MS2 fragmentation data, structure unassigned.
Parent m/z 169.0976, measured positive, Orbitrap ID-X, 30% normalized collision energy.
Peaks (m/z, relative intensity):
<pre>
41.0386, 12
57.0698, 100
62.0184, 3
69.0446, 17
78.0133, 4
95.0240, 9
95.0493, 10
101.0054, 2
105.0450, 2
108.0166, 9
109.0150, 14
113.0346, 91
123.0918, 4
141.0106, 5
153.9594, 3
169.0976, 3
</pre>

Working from [M+H]+: M = 169.0976 - 1.0073 = 168.0903 Da.
At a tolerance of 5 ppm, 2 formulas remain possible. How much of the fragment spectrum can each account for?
C8H12N2O2 +2.7 ppm, 86%
C5H13FN2O3 -4.1 ppm, 35%
The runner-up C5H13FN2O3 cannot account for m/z 123.0918, which C8H12N2O2 explains as C7H11N2+.
The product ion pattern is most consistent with C8H12N2O2 (mass error +2.7 ppm, RDBE 4).
Assigned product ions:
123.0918 C7H11N2+, loss of formic acid (or H2O + CO) (CH2O2)
113.0346 C4H5N2O2+, loss of butene (C4H8)
95.0240 C4H3N2O+, loss of C4H10O
69.0446 C3H5N2+, loss of C5H8O2
57.0698 C4H9+, loss of C4H4N2O2; butyl cation
41.0386 C3H5+, loss of C5H8N2O2
Portions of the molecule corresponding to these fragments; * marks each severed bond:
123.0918 *c1cnn(CC(C)C)c1
113.0346 *n1cc(C(=O)O)cn1
95.0240 *C(=O)c1cnn(*)c1
69.0446 *c1cnn(*)c1
Note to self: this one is CC(C)Cn1cc(C(=O)O)cn1, C8H12N2O2.
